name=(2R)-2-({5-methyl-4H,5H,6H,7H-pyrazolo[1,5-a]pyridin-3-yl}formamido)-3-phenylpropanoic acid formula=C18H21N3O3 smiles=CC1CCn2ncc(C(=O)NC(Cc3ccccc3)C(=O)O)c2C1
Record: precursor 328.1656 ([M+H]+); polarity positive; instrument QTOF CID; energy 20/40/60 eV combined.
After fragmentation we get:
strong, > 30 %: 163.087 [C9H11N2O+]	328.166 [C18H22N3O3+] | medium, 5–30 %: 81.045 [C4H5N2+]	121.040 [C6H5N2O+]	135.092 [C8H11N2+]	136.100 [C8H12N2+]	137.107 [C8H13N2+]	282.160 [C17H20N3O+]
Collision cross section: 181.0
